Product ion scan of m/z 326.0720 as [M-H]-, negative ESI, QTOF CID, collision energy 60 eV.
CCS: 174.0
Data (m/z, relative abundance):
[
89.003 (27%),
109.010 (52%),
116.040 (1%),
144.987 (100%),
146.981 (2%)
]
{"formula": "C14H15ClFN3O3", "rdbe": "8", "name": "2-(2-chloro-4-fluorophenoxy)-N-[1-(3-methyl-1,2,4-oxadiazol-5-yl)ethyl]propanamide", "smiles": "Cc1noc(C(C)NC(=O)C(C)Oc2ccc(F)cc2Cl)n1"}
